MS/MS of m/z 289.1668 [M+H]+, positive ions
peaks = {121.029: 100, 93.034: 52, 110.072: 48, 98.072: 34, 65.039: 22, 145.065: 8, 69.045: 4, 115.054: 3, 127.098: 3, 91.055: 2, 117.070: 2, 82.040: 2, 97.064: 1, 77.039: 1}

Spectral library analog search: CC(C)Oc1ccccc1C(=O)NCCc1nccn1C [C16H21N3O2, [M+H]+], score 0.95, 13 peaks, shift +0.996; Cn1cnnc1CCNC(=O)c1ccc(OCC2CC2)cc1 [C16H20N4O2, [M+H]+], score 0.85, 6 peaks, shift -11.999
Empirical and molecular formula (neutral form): C15H20N4O2
How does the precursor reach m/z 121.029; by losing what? C8H16N4
Connectivity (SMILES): CC(C)Oc1ccccc1C(=O)NCCc1nncn1C
Name: N-[2-(4-methyl-4H-1,2,4-triazol-3-yl)ethyl]-2-(propan-2-yloxy)benzamide
MS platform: Bruker timsTOF Pro 2
Which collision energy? 60 eV
Collision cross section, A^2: 170.8
